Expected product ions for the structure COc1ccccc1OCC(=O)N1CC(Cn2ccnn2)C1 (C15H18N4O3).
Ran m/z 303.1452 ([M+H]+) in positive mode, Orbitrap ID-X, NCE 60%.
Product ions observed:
large (> 30 %): m/z 56.0496 [C3H6N+]; 108.0559 [C5H6N3+]; 122.0366 [C7H6O2+]
medium (5–30 %): m/z 42.0339 [C2H4N+]; 53.0387 [C4H5+]; 68.0496 [C4H6N+]; 69.0574 [C4H7N+]; 80.0496 [C5H6N+]; 95.0494 [C6H7O+]; 107.0495 [C7H7O+]; 109.0651 [C7H9O+]; 137.0602 [C8H9O2+]
